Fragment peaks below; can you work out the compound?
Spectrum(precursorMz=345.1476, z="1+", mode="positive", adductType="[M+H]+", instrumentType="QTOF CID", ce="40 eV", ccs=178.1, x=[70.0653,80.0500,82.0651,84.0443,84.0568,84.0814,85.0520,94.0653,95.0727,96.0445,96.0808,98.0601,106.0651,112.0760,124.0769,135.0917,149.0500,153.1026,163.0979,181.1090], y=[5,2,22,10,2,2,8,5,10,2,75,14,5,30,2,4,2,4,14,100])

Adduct [M+H]+ -> M = 345.1476 - 1.0073 = 344.1403 Da
Accurate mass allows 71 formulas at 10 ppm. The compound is C16H17FN6O2 (+1.8 ppm, 11 rings plus double bonds).
Fragment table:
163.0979 C8H11N4+, loss of C8H7FN2O2
112.0760 C6H10NO+, loss of C10H8FN5O
98.0601 C5H8NO+, loss of C11H10FN5O
96.0808 C6H10N+, loss of C10H8FN5O2
82.0651 C5H8N+, loss of C11H10FN5O2
Bond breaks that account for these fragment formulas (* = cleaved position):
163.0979 *CN1CCC(*)(Cn2ccnn2)C1
112.0760 *CN1CCC(O)(C*)C1
Here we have 1-{[3-(2-fluorophenyl)-1,2,4-oxadiazol-5-yl]methyl}-3-[(1H-1,2,3-triazol-1-yl)methyl]pyrrolidin-3-ol, C16H17FN6O2, whose SMILES is OC1(Cn2ccnn2)CCN(Cc2nc(-c3ccccc3F)no2)C1.
